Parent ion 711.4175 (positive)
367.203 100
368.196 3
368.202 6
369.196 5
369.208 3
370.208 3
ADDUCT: [2M+Na]+
FORMULA: C17H32N2O3S
PRECURSOR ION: C34H64N4NaO6S2+
INSTRUMENT: Bruker timsTOF Pro 2
COLLISION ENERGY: 20 eV
CCS: 268.7
